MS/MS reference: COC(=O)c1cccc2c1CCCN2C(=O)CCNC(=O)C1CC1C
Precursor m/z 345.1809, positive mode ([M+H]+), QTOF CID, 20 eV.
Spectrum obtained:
345.181 : 0.04
246.113 : 0.04
192.103 : 0.02
154.087 : 1.00
112.076 : 0.07
83.050 : 0.10
CCS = 189.6
